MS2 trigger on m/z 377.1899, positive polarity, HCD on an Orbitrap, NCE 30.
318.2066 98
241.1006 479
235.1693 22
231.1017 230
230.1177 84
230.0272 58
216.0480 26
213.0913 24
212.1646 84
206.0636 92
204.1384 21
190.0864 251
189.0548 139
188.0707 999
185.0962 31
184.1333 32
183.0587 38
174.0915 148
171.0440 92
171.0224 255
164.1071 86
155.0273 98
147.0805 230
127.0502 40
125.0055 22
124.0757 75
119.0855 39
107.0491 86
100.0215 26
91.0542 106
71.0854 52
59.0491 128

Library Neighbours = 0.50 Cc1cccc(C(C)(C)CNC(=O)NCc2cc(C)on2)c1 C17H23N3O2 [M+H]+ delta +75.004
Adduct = [M+H]+
Formula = C20H28N2O3S
Precursor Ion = C20H29N2O3S+
Groups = ester, benzene ring
Smiles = CCCCCOC(=O)C1=C(C)NC(=S)NC1c1ccccc1OCCC
Name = pentyl 6-methyl-4-[2-(propyloxy)phenyl]-2-thioxo-1,2,3,4-tetrahydropyrimidine-5-carboxylate
